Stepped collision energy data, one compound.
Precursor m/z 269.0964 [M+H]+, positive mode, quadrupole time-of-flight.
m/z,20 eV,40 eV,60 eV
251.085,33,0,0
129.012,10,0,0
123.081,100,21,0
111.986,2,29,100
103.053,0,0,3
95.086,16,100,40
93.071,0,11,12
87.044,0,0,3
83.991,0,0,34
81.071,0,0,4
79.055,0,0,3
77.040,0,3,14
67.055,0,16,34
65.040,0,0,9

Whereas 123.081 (C8H11O+) is the most intense fragment under gentle conditions, 111.986 (C4H2NOS+) prevails under harsh ones.
{"fragments": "251.085 C12H15N2O2S+, 123.081 C8H11O+, 111.986 C4H2NOS+, 95.086 C7H11+, 93.071 C7H9+, 83.991 C3H2NS+, 77.040 C6H5+, 67.055 C5H7+", "formula": "C12H16N2O3S", "smiles": "O=C(NC1CCCCCC1C(=O)O)c1cscn1"}
